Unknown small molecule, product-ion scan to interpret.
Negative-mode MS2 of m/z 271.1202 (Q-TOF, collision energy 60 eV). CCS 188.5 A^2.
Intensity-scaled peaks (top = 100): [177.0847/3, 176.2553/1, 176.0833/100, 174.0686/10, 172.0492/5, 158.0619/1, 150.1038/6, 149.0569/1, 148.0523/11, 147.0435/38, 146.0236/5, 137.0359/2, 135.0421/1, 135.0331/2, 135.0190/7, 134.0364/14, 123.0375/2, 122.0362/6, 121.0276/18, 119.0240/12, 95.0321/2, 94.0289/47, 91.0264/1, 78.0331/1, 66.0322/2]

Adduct [M-H]- -> M = 271.1202 + 1.0073 = 272.1275 Da
Considering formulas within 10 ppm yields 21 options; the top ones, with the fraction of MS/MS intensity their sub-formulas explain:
C14H16N4O2 +0.6 ppm, 96%
C11H17FN4O3 -3.6 ppm, 94%
C12H21N2O3P -5.5 ppm, 94%
Tied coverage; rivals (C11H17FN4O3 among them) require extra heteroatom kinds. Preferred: C14H16N4O2, +0.6 ppm, RDBE 9.
Fragment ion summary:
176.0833 C9H10N3O-, loss of C5H5NO
148.0523 C7H6N3O-, loss of C7H9NO
135.0190 C6H3N2O2-, loss of C8H12N2
134.0364 C6H4N3O-, loss of C8H11NO
122.0362 C5H4N3O-, loss of C9H11NO
119.0240 C6H3N2O-, loss of C8H12N2O
94.0289 C5H4NO-, loss of C9H11N3O
Putative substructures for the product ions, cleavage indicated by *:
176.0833 *C(=O)Nc1cc(C2CCCC2)[nH]n1
135.0190 *NC(=O)c1ccc(O)nc1
119.0240 *NC(=O)c1ccc(*)nc1
94.0289 *c1ccc(O)nc1
We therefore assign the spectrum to O=C(Nc1cc(C2CCCC2)[nH]n1)c1ccc(O)nc1, a compound of formula C14H16N4O2.
